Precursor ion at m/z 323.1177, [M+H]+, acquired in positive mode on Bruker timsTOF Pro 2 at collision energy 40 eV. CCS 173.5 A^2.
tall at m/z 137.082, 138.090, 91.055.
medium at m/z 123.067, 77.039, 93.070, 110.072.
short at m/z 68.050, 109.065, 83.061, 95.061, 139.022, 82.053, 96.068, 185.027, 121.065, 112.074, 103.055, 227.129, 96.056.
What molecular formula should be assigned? C14H18N4O3S. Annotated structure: COc1ccc(C)cc1S(=O)(=O)Nc1nc(C2CC2)nn1C.
